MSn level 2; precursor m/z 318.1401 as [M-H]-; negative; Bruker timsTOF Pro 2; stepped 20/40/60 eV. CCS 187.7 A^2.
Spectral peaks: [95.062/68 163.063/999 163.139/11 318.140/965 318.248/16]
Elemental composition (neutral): C15H21N5OS. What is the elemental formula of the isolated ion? C15H20N5OS-. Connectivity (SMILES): n1nc(CC2CCCCC2)sc1NC(=O)c1cc(C)nn1C. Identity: N-[5-(cyclohexylmethyl)-1,3,4-thiadiazol-2-yl]-1,3-dimethyl-1H-pyrazole-5-carboxamide.
